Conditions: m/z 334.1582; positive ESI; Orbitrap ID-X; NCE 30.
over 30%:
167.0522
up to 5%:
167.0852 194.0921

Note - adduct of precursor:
[M+H]+
Monoisotopic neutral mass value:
333.1511
Write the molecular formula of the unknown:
C17H23N3O2S
Product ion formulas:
194.0921 C9H12N3O2+; 167.0522 C9H11OS+
Rings/DBs:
8
Functional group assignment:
amide; piperidine; thiophene
Q: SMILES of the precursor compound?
CCCc1cc(C(=O)N2CCCC(c3nc(C)no3)C2)sc1C
